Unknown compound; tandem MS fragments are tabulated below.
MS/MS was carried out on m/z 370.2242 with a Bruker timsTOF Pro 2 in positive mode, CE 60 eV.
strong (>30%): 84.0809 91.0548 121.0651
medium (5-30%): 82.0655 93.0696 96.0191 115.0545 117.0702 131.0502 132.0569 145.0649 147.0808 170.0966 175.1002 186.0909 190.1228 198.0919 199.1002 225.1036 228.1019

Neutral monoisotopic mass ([M+H]+): 370.2242 - 1.0073 = 369.2169 Da
Note: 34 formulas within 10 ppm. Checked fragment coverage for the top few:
C20H27N5O2 +1.2 ppm, 100%
C17H28FN5O3 -1.9 ppm, 86%
C15H28ClN9 +3.5 ppm, 95%
C15H25F2N9 -8.6 ppm, 90%
Highest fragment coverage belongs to C20H27N5O2, which deviates by +1.2 ppm and has RDBE 10.
Main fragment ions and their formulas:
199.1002 C11H11N4+, loss of C9H17NO2
198.0919 C13H12NO+, loss of C7H16N4O
170.0966 C12H12N+, loss of C8H16N4O2
147.0808 C10H11O+, loss of C10H17N5O
121.0651 C8H9O+, loss of C12H19N5O
96.0191 C3H2N3O+, loss of C17H26N2O
91.0548 C7H7+, loss of C13H21N5O2; benzyl/tropylium
84.0809 C5H10N+, loss of C15H18N4O2; tetrahydropyridinium (piperidine type)
82.0655 C5H8N+, loss of C15H20N4O2
These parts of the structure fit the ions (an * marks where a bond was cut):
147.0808 *CC(*)Cc1ccccc1OC
121.0651 *Cc1ccccc1OC
96.0191 *C(=O)c1cn(*)nn1
91.0548 *Cc1ccccc1*
Identification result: 4-(4-{2-[(2-methoxyphenyl)methyl]pyrrolidine-1-carbonyl}-1H-1,2,3-triazol-1-yl)piperidine (C20H27N5O2) with SMILES COc1ccccc1CC1CCCN1C(=O)c1cn(C2CCNCC2)nn1.
No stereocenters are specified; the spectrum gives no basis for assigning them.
